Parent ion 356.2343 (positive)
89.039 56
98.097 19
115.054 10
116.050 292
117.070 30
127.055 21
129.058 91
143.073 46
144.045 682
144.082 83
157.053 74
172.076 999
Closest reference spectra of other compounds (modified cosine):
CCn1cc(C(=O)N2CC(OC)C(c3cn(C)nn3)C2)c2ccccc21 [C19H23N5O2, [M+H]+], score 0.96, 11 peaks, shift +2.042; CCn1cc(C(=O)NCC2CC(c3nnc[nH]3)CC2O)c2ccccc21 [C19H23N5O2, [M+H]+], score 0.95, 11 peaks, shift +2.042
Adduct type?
[M+H]+
What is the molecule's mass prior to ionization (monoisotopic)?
355.2260
Identify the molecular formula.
C21H29N3O2
Fragment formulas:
172.076 C11H10NO+; 144.045 C9H6NO+; 116.050 C8H6N+
Substructures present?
amide, tertiary amine, benzene ring, indole, piperidine
What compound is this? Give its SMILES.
CCn1cc(C(=O)NC2CCN(CC3CCOC3)CC2)c2ccccc21
Instrument:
Bruker timsTOF Pro 2
Which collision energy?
60 eV
CCS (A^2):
193.2
